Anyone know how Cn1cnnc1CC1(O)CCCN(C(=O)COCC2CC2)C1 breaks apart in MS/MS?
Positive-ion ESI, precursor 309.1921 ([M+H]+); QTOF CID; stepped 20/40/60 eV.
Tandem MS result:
MZ 309.193 INT 100
MZ 96.081 INT 27
MZ 255.145 INT 26
MZ 179.129 INT 25
MZ 98.072 INT 13
MZ 197.140 INT 9
MZ 237.135 INT 8
MZ 150.103 INT 7
MZ 84.055 INT 5
MZ 152.119 INT 5
MZ 100.076 INT 4
MZ 97.064 INT 4
MZ 291.182 INT 4
MZ 162.103 INT 3
MZ 112.076 INT 2
MZ 158.081 INT 2
